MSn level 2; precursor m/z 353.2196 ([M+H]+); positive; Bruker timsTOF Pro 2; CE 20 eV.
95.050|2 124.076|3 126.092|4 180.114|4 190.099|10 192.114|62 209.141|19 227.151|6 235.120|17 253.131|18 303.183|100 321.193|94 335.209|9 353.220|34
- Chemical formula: C17H28N4O4
- Which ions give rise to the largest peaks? 335.209 C17H27N4O3+, 321.193 C16H25N4O3+, 303.183 C16H23N4O2+, 253.131 C11H17N4O3+, 235.120 C11H15N4O2+, 209.141 C10H17N4O+, 192.114 C10H14N3O+, 190.099 C10H12N3O+
- RDBE: 6
- Inferred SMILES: COCC1(CC(=O)NCC2CC(c3nn(C)c(=O)n3C)CC2O)CC1
